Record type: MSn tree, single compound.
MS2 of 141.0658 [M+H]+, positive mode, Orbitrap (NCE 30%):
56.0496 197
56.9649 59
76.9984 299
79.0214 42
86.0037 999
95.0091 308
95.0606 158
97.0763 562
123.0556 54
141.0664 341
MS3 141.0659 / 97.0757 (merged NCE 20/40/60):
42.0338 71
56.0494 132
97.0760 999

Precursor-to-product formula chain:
C6H9N2O2+, minus CO2 gives C5H9N2+
- Give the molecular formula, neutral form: C6H8N2O2
- 2D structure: Cc1n[nH]c(C)c1C(=O)O
